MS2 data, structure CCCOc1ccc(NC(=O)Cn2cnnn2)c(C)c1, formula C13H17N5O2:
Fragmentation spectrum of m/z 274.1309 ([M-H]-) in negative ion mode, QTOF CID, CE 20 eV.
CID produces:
BEGIN PEAKS
82.0175:3
121.0537:10
148.0401:8 <C8H6NO2->
164.1082:3 <C10H14NO->
203.0700:100
246.1246:64
END PEAKS
Ion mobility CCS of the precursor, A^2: 170.8
